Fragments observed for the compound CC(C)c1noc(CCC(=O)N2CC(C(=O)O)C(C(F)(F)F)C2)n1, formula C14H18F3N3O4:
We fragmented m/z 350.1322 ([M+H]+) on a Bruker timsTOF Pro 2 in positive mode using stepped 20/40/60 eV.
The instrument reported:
Ion m/z|rel_int|label
98.040|4|
109.027|2|C4H4F3+
125.036|35|
137.022|5|C5H4F3O+
138.053|26|C5H7F3N+
166.048|21|C6H7F3NO+
167.083|22|
184.059|15|C6H9F3NO2+
192.027|5|C7H5F3NO2+
210.038|7|C7H7F3NO3+
210.075|4|
238.070|14|C9H11F3NO3+
266.064|68|
350.133|100|C14H19F3N3O4+
